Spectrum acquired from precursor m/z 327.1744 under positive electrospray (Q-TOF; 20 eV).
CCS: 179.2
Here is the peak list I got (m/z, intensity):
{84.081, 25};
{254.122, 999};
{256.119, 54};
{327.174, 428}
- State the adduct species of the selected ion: [M+H]+
- Identify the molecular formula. C16H26N2O3S
- Can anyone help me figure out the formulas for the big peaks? 254.122 C13H20NO2S+
- Going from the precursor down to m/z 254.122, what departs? C3H7NO
- RDB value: 5
- Molecular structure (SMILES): O=S(=O)(CCN(CC)CC(=O)NCC)c1cc(C)ccc1C
